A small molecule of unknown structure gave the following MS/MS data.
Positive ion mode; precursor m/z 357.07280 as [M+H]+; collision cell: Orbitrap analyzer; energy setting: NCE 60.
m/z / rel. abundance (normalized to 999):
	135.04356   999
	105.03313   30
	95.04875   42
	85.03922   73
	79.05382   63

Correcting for [M+H]+, the parent compound comes out at 357.07280 - 1.0073 = 356.0655 Da.
73 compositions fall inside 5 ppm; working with C18H16N2O2S2 (+0.6 ppm; RDBE 12).
Annotated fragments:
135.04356 C8H7O2+, loss of C10H10N2S2; methylenedioxybenzyl or methoxybenzoyl
105.03313 C7H5O+, loss of C11H12N2OS2
95.04875 C6H7O+, loss of C12H10N2OS2
79.05382 C6H7+, loss of C12H10N2O2S2
Candidate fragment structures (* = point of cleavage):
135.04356 *Cc1ccc2c(c1)OCO2
Taken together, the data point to c1nc(SCc2ccc3c(c2)OCO3)c2c3c(sc2n1)CCCC3 (C18H16N2O2S2).
